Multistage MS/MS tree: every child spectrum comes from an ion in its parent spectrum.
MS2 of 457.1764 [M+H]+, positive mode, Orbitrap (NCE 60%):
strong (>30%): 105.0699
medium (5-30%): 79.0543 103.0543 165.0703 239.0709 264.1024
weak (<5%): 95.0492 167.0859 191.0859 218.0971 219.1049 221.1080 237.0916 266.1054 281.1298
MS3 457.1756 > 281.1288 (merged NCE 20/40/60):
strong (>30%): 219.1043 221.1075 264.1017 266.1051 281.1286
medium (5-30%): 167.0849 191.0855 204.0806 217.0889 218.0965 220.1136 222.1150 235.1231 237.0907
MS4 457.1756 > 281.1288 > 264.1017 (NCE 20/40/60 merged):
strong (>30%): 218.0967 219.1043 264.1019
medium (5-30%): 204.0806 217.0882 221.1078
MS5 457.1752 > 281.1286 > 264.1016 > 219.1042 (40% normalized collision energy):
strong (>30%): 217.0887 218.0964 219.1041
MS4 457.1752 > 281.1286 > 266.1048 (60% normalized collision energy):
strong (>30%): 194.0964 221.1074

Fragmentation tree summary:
C27H25N2O5+ -(C10H8O3)-> C17H17N2O2+ -(H3N)-> C17H14NO2+ -(CHO2)-> C16H13N+
C27H25N2O5+ -(C10H8O3)-> C17H17N2O2+ -(CH3)-> C16H14N2O2+
{"formula": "C27H24N2O5", "class": "Biphenyls and derivatives", "smiles": "Cc1noc(-c2ccc(-c3ccc(CC(=O)O)cc3)cc2)c1NC(=O)OC(C)c1ccccc1"}
